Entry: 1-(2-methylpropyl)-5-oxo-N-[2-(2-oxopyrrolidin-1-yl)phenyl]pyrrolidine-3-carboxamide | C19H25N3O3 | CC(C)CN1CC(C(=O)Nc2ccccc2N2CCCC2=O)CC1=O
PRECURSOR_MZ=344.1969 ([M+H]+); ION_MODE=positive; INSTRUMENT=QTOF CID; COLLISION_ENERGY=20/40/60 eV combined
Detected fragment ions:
84.044|13% C4H6NO+, 86.096|9% C5H12N+, 159.092|63% C10H11N2+, 177.102|100% C10H13N2O+, 259.108|17% C14H15N2O3+, 344.197|33% C19H26N3O3+
